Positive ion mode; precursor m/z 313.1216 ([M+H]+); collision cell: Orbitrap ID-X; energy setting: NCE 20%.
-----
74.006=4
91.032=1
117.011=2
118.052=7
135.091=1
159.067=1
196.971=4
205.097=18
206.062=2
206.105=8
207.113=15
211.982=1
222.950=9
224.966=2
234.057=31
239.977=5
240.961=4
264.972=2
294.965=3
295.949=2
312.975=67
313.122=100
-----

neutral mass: 312.1144
formula: C14H20N2O4S
fragments: 207.113 C11H15N2O2+, 206.105 C11H14N2O2+, 205.097 C11H13N2O2+
smiles: COc1cc(NS(=O)(=O)C(C)C)ccc1N1CCCC1=O
